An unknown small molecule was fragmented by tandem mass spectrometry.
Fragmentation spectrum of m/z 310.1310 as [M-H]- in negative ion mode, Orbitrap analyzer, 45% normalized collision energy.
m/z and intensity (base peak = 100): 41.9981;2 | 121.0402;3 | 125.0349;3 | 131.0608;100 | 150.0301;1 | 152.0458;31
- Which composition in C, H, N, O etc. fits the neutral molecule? C16H17N5O2
- SMILES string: n1c(C)n(C2CN(c3cc(=O)n(C)c(=O)[nH]3)C2)c2ccccc12
